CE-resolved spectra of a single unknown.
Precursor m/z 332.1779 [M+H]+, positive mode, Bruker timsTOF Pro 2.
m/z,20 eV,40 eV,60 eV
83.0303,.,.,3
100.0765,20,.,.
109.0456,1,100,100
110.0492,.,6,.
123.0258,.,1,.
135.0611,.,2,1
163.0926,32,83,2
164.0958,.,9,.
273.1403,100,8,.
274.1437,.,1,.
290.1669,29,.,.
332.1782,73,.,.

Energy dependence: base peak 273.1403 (C16H18FN2O+) at low CE -> 109.0456 (C7H6F+) at high CE.
Question: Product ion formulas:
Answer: 290.1669 C16H21FN3O+, 273.1403 C16H18FN2O+, 163.0926 C11H12F+, 109.0456 C7H6F+, 100.0765 C5H10NO+
Question: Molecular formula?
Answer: C18H22FN3O2
Question: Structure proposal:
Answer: CC(=O)NC(C)(C)c1noc(C2(c3ccc(F)cc3)CCCC2)n1
